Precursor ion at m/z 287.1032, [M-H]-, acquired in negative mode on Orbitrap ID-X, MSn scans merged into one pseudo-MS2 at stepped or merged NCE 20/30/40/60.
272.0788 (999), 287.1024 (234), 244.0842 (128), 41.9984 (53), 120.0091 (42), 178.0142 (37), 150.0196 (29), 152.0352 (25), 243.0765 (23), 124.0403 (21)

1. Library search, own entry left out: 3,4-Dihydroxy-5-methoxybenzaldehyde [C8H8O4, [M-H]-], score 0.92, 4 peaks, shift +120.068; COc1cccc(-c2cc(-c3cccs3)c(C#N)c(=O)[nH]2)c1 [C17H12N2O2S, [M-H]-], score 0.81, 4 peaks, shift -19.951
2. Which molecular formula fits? C15H16N2O4
3. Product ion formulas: 272.0788 C14H12N2O4-; 244.0842 C13H12N2O3-; 41.9984 CNO-
4. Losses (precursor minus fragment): CH3 (a methyl radical) to 272.0788
5. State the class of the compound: Benzodiazepines / 1,4-benzodiazepines
6. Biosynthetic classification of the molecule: Alkaloids > Anthranilic acid alkaloids > Benzodiazepine alkaloids
7. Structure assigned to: Oxotomaymycin
8. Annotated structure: CC=C1CC2C(=O)Nc3cc(O)c(OC)cc3C(=O)N2C1
9. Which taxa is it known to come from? Streptomyces achromogenes
